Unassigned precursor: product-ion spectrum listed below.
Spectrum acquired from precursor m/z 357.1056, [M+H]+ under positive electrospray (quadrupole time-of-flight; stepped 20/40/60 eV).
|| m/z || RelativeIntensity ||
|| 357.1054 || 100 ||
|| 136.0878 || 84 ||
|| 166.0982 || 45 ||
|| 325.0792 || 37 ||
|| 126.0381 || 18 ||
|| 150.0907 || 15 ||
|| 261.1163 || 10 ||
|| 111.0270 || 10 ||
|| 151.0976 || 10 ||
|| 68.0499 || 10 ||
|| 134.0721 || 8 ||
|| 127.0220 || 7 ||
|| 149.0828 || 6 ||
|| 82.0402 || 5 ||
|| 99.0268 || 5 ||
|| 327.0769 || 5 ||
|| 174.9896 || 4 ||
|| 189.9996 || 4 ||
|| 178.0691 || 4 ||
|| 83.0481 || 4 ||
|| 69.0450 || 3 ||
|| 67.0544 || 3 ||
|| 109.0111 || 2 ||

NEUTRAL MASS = 356.0977
PRECURSOR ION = C14H21N4O3S2+
FORMULA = C14H20N4O3S2
RDBE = 7
SMILES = Cc1sc(S(=O)(=O)NC2CCCn3nc(COC)nc32)cc1C
NAME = N-[2-(methoxymethyl)-5H,6H,7H,8H-[1,2,4]triazolo[1,5-a]pyridin-8-yl]-4,5-dimethylthiophene-2-sulfonamide
